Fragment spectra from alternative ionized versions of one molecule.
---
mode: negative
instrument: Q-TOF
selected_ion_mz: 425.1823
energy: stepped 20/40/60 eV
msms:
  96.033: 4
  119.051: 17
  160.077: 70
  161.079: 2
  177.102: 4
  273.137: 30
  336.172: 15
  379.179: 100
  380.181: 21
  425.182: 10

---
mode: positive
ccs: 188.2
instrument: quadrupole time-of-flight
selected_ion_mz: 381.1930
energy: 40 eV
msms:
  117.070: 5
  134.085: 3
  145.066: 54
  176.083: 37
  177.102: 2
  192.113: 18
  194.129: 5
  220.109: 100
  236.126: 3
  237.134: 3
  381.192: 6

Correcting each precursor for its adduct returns 380.1841 from 425.1823 as [M+HCOO]-; 380.1857 from 381.1930 as [M+H]+.
- State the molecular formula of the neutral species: C21H24N4O3
- Annotated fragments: from the [M+H]+ precursor, 220.109 C11H14N3O2+, 194.129 C10H16N3O+, 192.113 C10H14N3O+, 176.083 C9H10N3O+, 145.066 C10H9O+
- Identify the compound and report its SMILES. CC(NC(=O)NCc1ccnc(N2CCOCC2)c1)c1cc2ccccc2o1
